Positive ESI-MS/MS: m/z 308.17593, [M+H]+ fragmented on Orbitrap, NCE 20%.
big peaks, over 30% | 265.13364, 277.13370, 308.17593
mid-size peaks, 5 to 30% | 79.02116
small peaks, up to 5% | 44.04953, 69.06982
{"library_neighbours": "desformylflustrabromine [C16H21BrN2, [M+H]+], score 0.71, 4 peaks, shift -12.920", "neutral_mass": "307.1685", "candidate_formulas": "C19H21N3O (+0.6 ppm), C9H19F2N9O (+1.9 ppm), C16H22FN3O2 (-3.1 ppm), C17H26NO2P (-4.8 ppm), C14H21F4N3 (+4.9 ppm); 8 CHNOPSFCl formulas within 5 ppm", "formula": "C19H21N3O", "neutral_losses": "CH5N (methylamine) to 277.13370", "name": "Alcaftadine", "smiles": "CN1CCC(=C2c3ccccc3CCn3c(C=O)cnc32)CC1"}
